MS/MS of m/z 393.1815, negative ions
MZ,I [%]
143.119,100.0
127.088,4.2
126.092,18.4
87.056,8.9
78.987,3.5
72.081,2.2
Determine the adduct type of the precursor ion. [M+HCOO]-. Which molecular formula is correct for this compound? C14H28N4O4S. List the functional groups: amide, sulfonamide, urea, piperidine. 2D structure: CCC(C)NC(=O)C(C)NC(=O)NC1CCN(S(C)(=O)=O)CC1. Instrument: Bruker timsTOF Pro 2. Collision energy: 60 eV. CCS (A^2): 190.8.
